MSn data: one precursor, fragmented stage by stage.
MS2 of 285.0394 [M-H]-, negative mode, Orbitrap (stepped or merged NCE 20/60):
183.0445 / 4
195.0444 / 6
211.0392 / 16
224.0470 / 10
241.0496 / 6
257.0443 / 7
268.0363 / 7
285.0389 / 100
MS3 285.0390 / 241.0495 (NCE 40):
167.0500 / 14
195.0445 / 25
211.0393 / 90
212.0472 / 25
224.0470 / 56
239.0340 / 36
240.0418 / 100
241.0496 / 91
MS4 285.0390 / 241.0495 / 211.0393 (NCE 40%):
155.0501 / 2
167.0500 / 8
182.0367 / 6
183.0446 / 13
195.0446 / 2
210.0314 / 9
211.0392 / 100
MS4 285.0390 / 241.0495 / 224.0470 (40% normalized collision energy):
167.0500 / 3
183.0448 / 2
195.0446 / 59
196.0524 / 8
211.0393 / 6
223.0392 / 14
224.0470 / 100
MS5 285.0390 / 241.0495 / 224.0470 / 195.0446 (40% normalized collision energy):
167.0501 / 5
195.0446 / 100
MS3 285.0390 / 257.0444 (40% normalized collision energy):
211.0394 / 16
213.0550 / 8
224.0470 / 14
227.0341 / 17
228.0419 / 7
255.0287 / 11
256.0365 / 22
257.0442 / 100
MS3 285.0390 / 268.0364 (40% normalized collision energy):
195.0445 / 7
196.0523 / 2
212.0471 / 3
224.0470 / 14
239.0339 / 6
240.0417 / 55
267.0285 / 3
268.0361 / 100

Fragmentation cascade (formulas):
C15H9O6-, minus CO2 gives C14H9O4-, minus CH2O gives C13H7O3-
C15H9O6-, minus CO2 gives C14H9O4-, minus HO gives C14H8O3-, minus CHO gives C13H7O2-
C15H9O6-, minus CO gives C14H9O5-
C15H9O6-, minus HO gives C15H8O5-
Formula	C15H10O6
Class	Anthracenes / Anthraquinones
Smiles	O=C1c2cc(O)cc(O)c2C(=O)c2c(O)cc(CO)cc21
Name	Citreorosein
